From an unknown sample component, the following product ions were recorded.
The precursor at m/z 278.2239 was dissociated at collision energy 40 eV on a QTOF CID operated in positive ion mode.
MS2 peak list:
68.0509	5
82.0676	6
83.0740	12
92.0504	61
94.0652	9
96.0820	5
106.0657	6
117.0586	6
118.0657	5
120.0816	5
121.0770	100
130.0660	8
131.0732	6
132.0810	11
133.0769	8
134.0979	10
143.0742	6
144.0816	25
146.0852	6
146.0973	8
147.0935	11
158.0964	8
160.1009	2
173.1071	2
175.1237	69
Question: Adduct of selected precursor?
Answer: [M+H]+
Question: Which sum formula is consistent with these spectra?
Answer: C16H27N3O
Question: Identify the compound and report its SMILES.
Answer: C(NC1CCN(Cc2ccccn2)CC1)C(C)(O)CC
Question: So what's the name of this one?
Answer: 2-methyl-1-({1-[(pyridin-2-yl)methyl]piperidin-4-yl}amino)butan-2-ol
